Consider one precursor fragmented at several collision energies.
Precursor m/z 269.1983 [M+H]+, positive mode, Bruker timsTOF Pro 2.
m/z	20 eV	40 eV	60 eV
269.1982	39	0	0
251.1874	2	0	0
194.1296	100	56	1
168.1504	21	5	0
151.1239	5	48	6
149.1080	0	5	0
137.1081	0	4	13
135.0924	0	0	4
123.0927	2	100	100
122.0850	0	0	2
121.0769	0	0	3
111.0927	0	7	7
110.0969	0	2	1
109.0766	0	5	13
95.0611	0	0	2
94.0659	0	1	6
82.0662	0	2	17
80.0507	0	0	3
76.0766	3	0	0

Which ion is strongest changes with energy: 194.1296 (C10H16N3O+) at the low end, 123.0927 (C7H11N2+) at the high end.
Main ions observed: 194.1296 C10H16N3O+, 168.1504 C9H18N3+, 151.1239 C9H15N2+, 137.1081 C8H13N2+, 123.0927 C7H11N2+, 109.0766 C6H9N2+
Q: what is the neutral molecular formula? C13H24N4O2
Elucidated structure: n1(C)nc(C)c(CCCNC(=O)NCC(C)O)c1C
